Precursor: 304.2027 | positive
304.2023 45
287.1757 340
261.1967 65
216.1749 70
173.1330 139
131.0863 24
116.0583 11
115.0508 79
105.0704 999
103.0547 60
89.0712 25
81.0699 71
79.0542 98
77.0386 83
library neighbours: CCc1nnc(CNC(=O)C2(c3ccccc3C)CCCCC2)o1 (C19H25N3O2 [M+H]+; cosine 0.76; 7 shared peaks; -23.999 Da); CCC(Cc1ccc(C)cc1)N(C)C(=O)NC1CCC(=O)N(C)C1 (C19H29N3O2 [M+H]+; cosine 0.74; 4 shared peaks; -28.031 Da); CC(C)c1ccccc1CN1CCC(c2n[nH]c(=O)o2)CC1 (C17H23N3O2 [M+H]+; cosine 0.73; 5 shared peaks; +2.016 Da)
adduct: [M+H]+
formula: C17H25N3O2
fragments: 287.1757 C17H23N2O2+, 173.1330 C13H17+, 105.0704 C8H9+
diagnostic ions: 77.0386 = phenyl
groups: amide, imide, secondary amine, urea, benzene ring
smiles: Cc1cccc(C2(CNC(C)C(=O)NC(N)=O)CCCC2)c1
instrument: Bruker timsTOF Pro 2
collision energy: stepped 20/40/60 eV
ccs: 176.7
